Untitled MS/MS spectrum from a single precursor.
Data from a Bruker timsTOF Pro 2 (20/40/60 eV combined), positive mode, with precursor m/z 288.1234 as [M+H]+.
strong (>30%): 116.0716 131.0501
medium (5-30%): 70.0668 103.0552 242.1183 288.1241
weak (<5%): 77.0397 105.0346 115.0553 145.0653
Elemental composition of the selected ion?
C16H18NO4+
Q: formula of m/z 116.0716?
C5H10NO2+
In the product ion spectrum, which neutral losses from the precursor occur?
CH2O2 (formic acid (or H2O + CO)) to 242.1183
Predicted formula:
C16H17NO4
Any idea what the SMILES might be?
O=C(O)C1CCCN1C(=O)CCc1cc2ccccc2o1
What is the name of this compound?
(2R)-1-[3-(1-benzofuran-2-yl)propanoyl]pyrrolidine-2-carboxylic acid
